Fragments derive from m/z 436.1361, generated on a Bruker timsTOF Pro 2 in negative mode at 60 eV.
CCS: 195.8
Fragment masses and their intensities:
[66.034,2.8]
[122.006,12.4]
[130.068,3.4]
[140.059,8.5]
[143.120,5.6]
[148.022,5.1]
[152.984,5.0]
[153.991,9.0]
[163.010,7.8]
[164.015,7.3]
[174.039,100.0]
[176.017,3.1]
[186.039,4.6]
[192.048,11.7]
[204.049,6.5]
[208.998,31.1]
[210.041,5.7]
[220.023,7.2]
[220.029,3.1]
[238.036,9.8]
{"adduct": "[M+HCOO]-", "neutral_mass": "391.1388", "precursor_ion": "C20H26N3O4S2-", "fragments": "238.036 C11H12NOS2-; 210.041 C10H12NS2-; 204.049 C11H10NOS-; 174.039 C10H8NS-; 143.120 C7H15N2O-", "formula": "C19H25N3O2S2", "rdbe": "9", "smiles": "CCN(CC(=O)NC(C)C)C(=O)c1c(-n2cccc2)sc2c1CCSC2"}
